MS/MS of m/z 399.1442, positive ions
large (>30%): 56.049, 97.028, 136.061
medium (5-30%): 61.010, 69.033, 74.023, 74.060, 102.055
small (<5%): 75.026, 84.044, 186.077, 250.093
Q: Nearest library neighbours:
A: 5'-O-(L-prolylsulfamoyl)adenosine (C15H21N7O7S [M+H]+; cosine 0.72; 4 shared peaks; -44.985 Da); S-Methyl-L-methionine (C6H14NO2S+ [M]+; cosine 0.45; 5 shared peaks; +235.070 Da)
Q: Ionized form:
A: [M]+
Q: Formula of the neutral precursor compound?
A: C15H23N6O5S+
Q: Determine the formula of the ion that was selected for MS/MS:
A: C15H23N6O5S+
Q: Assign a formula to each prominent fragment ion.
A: 136.061 C5H6N5+; 97.028 C5H5O2+; 56.049 C3H6N+
Q: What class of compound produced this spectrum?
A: Nucleosides, nucleotides, and analogues > 5-deoxyribonucleosides > 5-deoxy-5-thionucleosides
Q: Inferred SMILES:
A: C[S+](CCC(N)C(=O)O)CC1OC(n2cnc3c(N)ncnc32)C(O)C1O
Q: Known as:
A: S-adenosyl-L-methionine
Q: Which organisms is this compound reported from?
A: Homo sapiens, Arabidopsis thaliana
Q: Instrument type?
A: Orbitrap ID-X
Q: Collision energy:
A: NCE 60%
